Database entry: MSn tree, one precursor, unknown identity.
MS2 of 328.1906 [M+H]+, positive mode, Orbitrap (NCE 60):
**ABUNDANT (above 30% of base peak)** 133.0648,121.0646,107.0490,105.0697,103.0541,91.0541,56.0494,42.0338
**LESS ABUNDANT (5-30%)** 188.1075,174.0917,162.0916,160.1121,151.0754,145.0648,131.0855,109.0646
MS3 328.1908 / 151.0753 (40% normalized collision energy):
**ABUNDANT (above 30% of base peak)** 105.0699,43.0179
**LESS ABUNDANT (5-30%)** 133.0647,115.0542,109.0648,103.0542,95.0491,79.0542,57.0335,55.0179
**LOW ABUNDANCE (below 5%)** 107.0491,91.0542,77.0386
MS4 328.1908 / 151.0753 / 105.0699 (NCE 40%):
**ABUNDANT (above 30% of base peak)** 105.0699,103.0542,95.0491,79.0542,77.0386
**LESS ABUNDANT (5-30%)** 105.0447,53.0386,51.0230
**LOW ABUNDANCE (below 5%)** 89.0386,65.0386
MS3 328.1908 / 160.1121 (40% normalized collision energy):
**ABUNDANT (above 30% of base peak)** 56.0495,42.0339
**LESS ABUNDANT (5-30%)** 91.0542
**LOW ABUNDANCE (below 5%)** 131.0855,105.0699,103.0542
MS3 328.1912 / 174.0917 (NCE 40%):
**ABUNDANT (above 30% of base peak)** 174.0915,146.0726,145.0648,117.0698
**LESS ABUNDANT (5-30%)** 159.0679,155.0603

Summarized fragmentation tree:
C20H26NO3+, minus C11H15NO gives C9H11O2+, minus CH2O2 gives C8H9+
C20H26NO3+, minus C9H12O3 gives C11H14N+
C20H26NO3+, minus C9H14O2 gives C11H12NO+
Formula: C20H25NO3
Class: Piperidines / Phenylpiperidines
Smiles: CC(C(O)c1ccc(O)cc1)N1CCC(O)(c2ccccc2)CC1
Name: Traxoprodil
